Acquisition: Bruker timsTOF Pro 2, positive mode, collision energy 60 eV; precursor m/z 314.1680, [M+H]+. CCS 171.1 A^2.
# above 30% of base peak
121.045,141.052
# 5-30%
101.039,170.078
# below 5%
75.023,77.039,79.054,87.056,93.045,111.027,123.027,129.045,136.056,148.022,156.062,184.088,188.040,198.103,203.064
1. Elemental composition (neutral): C15H21F2N3O2
2. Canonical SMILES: C(C(N)=O)N(CC(=O)NCCc1c(F)cccc1F)C(C)C
